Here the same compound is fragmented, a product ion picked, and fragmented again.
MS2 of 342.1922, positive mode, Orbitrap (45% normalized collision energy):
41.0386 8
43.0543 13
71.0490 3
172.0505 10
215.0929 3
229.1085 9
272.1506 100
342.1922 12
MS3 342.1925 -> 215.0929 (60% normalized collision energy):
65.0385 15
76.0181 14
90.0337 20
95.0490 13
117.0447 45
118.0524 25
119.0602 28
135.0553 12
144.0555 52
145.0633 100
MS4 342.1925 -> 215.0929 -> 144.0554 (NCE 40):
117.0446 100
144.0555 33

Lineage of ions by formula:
C18H24N5O2+ -(C7H13NO)-> C11H11N4O+ -(C3H5NO)-> C8H6N3+
ADDUCT	[M+H]+
FORMULA	C18H23N5O2
SMILES	c1cn(-c2cc(C(=O)N3CCCN(C(=O)C(C)C)CC3)ccn2)cn1
